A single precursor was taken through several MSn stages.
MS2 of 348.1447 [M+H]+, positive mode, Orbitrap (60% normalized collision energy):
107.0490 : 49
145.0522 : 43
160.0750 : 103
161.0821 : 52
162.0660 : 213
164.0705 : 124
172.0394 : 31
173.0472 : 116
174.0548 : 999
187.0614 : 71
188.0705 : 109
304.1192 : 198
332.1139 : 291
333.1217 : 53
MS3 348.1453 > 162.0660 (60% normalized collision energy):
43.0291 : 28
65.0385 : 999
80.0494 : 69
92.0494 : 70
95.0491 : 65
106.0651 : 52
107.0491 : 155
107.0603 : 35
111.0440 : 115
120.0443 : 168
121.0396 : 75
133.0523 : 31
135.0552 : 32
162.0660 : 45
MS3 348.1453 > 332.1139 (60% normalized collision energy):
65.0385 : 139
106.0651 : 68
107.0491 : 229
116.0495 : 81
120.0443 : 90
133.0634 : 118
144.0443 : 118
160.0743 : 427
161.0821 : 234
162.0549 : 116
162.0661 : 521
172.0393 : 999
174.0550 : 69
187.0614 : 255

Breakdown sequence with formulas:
C19H18N5O2+ -(CH4)-> C18H14N5O2+
{"formula": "C19H17N5O2", "name": "3,3-dimethyl-2-oxo-N-[4-(4H-1,2,4-triazol-4-yl)phenyl]-2,3-dihydro-1H-indole-5-carboxamide", "smiles": "CC1(C)C(=O)Nc2ccc(C(=O)Nc3ccc(-n4cnnc4)cc3)cc21"}
